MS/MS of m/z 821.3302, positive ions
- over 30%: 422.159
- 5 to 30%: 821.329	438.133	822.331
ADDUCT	[2M+Na]+
FORMULA	C23H21N5O2
FRAGMENTS	422.159 C23H21N5NaO2+
INSTRUMENT	Bruker timsTOF Pro 2
COLLISION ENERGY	20 eV
CCS	281.2
